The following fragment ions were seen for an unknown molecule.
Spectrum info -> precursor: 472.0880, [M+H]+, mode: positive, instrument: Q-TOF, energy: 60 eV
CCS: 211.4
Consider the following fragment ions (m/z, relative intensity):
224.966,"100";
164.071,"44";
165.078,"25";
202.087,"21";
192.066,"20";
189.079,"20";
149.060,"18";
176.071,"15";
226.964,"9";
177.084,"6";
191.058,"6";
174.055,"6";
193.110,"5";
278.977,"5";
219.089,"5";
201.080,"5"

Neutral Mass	471.0794
Formula	C22H22BrN3O4
Groups	amide, benzene ring, pyrimidine, aryl bromide
Smiles	C(C)Oc1cc2c(cc1NC(=O)CCn1cnc3ccc(Br)cc3c1=O)OC(C)C2
